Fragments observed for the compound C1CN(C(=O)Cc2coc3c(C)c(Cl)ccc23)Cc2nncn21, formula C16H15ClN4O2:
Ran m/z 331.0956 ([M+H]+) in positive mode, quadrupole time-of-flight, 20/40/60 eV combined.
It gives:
   Ion m/z     Height assignment
================================
   331.096        100 C16H16ClN4O2+
   207.021          5 C11H8ClO2+
   179.026         57  C10H8ClO+
   151.062          5   C6H7N4O+
   151.031          8    C9H8Cl+
   125.083         37    C5H9N4+
   116.062         18      C9H8+
   115.054         21      C9H7+
    82.040         15    C3H4N3+
    70.040          5    C2H4N3+
Collision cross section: 167.0
